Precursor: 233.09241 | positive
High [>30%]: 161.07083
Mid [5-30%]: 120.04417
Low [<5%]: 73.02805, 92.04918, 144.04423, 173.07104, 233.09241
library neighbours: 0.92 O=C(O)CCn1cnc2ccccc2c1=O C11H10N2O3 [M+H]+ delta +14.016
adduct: [M+H]+
neutral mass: 232.0848
candidate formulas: C12H12N2O3 (+1.5 ppm), C10H14F2N2S (+2.4 ppm), C7H15F3N2OS (-2.5 ppm), C9H16ClF3O (+4.1 ppm); 6 CHNOPSFCl formulas within 5 ppm
formula: C12H12N2O3
groups: carboxylic acid, benzene ring, pyrimidine
name: 3-(2-METHYL-4-OXO-4H-QUINAZOLIN-3-YL)-PROPIONIC ACID
smiles: c1cccc2nc(C)n(CCC(=O)O)c(=O)c12
instrument: Orbitrap ID-X
collision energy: NCE 45
